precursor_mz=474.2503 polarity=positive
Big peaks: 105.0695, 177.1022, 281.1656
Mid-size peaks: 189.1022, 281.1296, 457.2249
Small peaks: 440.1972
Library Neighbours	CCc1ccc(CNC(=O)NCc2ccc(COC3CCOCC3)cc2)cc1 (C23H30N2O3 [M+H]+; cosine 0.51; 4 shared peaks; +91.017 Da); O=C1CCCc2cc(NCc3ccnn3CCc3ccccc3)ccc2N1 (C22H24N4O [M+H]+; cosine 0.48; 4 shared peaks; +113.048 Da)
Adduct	[M+NH4]+
Candidate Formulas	C27H28N4O3 (+0.7 ppm), C24H35ClF2N2S (-2.8 ppm), C25H33N2O4P (-2.9 ppm); 83 CHNOPSFCl formulas within 5 ppm
Formula	C27H28N4O3
Fragments	457.2249 C27H29N4O3+; 281.1296 C17H17N2O2+; 189.1022 C11H13N2O+; 177.1022 C10H13N2O+; 105.0695 C8H9+
Smiles	c1cc(CNC(=O)Nc2ccc3c(c2)CCC(=O)N3C)cc(C(=O)NCc2ccc(C)cc2)c1
Instrument	Orbitrap ID-X
Collision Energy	NCE 20
